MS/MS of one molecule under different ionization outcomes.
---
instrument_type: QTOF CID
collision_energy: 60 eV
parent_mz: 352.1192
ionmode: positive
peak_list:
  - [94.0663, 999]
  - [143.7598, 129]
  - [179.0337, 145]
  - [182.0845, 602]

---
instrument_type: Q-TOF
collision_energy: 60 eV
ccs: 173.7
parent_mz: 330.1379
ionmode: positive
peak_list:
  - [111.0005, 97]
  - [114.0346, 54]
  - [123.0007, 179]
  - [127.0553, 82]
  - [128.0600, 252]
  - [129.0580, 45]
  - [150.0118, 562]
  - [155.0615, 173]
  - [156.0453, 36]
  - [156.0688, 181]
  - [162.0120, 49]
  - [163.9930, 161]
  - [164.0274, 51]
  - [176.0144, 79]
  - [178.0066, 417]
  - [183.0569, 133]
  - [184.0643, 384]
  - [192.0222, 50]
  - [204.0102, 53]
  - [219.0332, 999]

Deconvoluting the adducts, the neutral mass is 329.1300 from 352.1192 as [M+Na]+, 329.1306 from 330.1379 as [M+H]+.
Provide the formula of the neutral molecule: C18H20ClN3O
Interpreted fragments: from the [M+H]+ precursor, 219.0332 C11H8ClN2O+; 204.0102 C10H5ClN2O+; 162.0120 C9H5ClN+; 156.0688 C10H8N2+; 111.0005 C6H4Cl+
Which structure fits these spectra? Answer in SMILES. Cn1cc(C(=O)N2CCCC3(CC3)C2)c(-c2ccccc2Cl)n1
